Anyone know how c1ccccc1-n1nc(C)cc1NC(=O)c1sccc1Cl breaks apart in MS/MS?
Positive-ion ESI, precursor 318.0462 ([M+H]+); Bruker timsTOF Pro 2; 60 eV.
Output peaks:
144.9517	100	C5H2ClOS+
116.9564	19	C4H2ClS+
72.9841	14
81.9873	11	C4H2S+
106.0656	6
133.0763	3
174.1034	2	C10H12N3+
